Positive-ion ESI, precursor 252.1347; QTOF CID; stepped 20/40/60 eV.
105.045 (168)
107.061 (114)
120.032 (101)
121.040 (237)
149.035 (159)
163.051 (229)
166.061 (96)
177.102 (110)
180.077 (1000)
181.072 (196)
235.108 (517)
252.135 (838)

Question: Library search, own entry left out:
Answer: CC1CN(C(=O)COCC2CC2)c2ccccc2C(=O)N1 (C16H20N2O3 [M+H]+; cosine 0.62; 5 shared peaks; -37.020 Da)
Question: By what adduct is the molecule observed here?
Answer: [M+H]+
Question: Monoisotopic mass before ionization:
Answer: 251.1270
Question: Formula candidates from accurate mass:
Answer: C12H17N3O3 (+1.7 ppm), C10H22NO4P (-4.9 ppm), C10H14FN7 (-8.2 ppm), C12H17F4N (-9.1 ppm); 9 CHNOPSFCl formulas within 10 ppm
Question: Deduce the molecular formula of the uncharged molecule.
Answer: C12H17N3O3
Question: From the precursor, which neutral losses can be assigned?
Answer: H3N (ammonia) to 235.108
Question: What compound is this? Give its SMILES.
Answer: COc1ncc(NCC2(C)COC2)cc1C(N)=O
